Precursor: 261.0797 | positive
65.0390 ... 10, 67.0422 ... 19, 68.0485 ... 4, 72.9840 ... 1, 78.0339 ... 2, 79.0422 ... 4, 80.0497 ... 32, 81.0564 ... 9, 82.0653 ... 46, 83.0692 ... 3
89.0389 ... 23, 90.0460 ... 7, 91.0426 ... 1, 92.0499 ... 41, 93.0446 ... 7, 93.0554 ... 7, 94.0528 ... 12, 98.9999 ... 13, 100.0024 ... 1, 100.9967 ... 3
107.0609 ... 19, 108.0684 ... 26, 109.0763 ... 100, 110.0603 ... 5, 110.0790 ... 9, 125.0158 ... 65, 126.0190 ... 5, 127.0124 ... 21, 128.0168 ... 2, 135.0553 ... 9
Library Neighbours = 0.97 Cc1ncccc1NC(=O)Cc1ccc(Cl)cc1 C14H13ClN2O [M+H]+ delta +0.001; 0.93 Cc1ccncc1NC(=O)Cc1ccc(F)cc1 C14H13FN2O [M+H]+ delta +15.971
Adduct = [M+H]+
Neutral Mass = 260.0716
Formula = C14H13ClN2O
Precursor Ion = C14H14ClN2O+
Diagnostic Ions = 125.0158 = chlorobenzyl
Rdbe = 9
Groups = amide; benzene ring; pyridine; aryl chloride
Smiles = Cc1ccncc1NC(=O)Cc1ccc(Cl)cc1
Instrument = Bruker timsTOF Pro 2
Collision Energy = 60 eV
Ccs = 160.7
